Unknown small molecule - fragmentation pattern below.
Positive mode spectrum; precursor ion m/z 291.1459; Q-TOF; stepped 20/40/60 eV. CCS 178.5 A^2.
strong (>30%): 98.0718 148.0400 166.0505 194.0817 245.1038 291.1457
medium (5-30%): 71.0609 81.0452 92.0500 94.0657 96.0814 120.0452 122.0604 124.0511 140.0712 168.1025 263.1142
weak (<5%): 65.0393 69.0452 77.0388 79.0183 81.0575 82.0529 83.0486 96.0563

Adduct [M+H]+ -> M = 291.1459 - 1.0073 = 290.1386 Da
Note: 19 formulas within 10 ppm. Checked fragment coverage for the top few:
C11H19FN4O4 -1.4 ppm, 83%
C14H18N4O3 +2.5 ppm, 100%
C9H19ClN8O +5.5 ppm, 97%
C8H19N8O2P +6.1 ppm, 92%
Note: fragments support C14H18N4O3 best. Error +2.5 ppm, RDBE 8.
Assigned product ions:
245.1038 C12H13N4O2+, loss of ethanol (C2H6O)
194.0817 C10H12NO3+, loss of C4H7N3
166.0505 C8H8NO3+, loss of C6H11N3
148.0400 C8H6NO2+, loss of C6H13N3O
98.0718 C4H8N3+, loss of C10H11NO3
We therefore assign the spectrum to CCOC(=O)c1c(C)[nH]c(C(=O)Nc2cnn(C)c2)c1C, a compound of formula C14H18N4O3.
